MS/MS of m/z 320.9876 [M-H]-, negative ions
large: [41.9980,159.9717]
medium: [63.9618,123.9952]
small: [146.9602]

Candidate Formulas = C11H9Cl2F5O (-0.6 ppm), C11H12Cl2N2O3S (+1.0 ppm), C11H5F3O8 (+3.8 ppm), C17H6O5S (+4.0 ppm); 51 CHNOPSFCl formulas within 5 ppm
Formula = C11H12Cl2N2O3S
Fragments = 63.9618 O2S-; 41.9980 CNO-
Smiles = O=C(Nc1ccc(Cl)c(Cl)c1)NC1CCS(=O)(=O)C1
Name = 1-(3,4-dichlorophenyl)-3-(1,1-dioxidotetrahydrothiophen-3-yl)urea
Instrument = Orbitrap ID-X
Collision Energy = NCE 60%
